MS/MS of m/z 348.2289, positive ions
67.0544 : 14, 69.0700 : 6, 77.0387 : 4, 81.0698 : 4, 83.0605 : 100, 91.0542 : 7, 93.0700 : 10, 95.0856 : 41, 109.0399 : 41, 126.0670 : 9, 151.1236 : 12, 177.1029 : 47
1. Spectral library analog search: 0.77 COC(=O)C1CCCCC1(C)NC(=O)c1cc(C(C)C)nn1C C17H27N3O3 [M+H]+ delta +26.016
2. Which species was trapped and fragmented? [M+H]+
3. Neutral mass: 347.2209
4. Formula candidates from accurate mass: C19H29N3O3 (+2.1 ppm), C17H34NO4P (-2.7 ppm), C17H31F2N3S (+2.7 ppm); 20 CHNOPSFCl formulas within 10 ppm
5. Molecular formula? C19H29N3O3
6. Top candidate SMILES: Cn1nc(C2CCCC2)cc1C(=O)NCC1CCC(CC(=O)O)CC1
7. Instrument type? Bruker timsTOF Pro 2
8. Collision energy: 60 eV
9. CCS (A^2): 190.0
